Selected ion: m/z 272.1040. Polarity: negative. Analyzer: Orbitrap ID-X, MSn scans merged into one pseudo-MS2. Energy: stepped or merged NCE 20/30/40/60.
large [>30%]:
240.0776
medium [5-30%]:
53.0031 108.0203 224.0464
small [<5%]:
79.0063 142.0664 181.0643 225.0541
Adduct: [M-H]-
Candidate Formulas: C14H15N3O3 (-0.2 ppm), C12H17F2N3S (+0.6 ppm), C11H19ClF3NO (+2.0 ppm), C8H21Cl2N5O (-3.8 ppm), C11H16FN3O4 (-4.4 ppm); 12 CHNOPSFCl formulas within 5 ppm
Formula: C14H15N3O3
Fragments: 240.0776 C13H10N3O2-; 224.0464 C12H6N3O2-; 181.0643 C11H7N3-; 108.0203 C4H2N3O-; 53.0031 C3HO-
Smiles: COC(=O)c1[nH]ncc1NC(=O)C(C)c1ccccc1
Name: methyl 4-[(2S)-2-phenylpropanamido]-1H-pyrazole-3-carboxylate
